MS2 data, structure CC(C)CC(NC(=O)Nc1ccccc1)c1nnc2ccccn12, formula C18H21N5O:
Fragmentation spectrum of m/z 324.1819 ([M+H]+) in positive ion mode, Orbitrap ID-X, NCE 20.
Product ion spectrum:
120.0555:18(C6H6N3+) 188.1180:34(C11H14N3+) 205.1448:4(C11H17N4+) 231.1240:10(C12H15N4O+) 324.1815:100(C18H22N5O+)
